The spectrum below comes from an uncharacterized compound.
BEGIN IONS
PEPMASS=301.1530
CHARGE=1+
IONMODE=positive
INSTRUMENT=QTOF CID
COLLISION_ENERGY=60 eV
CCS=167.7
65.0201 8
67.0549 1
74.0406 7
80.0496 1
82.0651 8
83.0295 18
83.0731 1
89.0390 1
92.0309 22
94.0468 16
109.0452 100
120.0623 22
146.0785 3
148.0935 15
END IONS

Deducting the [M+H]+ adduct from the precursor gives 301.1530 - 1.0073 = 300.1457 Da.
30 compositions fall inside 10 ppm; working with C15H19F3N2O (+2.6 ppm; RDBE 6).
What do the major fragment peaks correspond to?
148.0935 C7H12F2N+, loss of C8H8FNO
120.0623 C5H8F2N+, loss of C10H12FNO
109.0452 C7H6F+, loss of C8H14F2N2O; fluorobenzyl
94.0468 C3H6F2N+, loss of C12H14FNO
92.0309 C3H4F2N+, loss of C12H16FNO
83.0295 C5H4F+, loss of C10H16F2N2O
82.0651 C5H8N+, loss of C10H12F3NO
74.0406 C3H5FN+, loss of C12H15F2NO
65.0201 C2H3F2+, loss of C13H17FN2O
Spectrum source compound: O=C(Cc1cccc(F)c1)NC1CCN(CC(F)F)CC1, C15H19F3N2O.
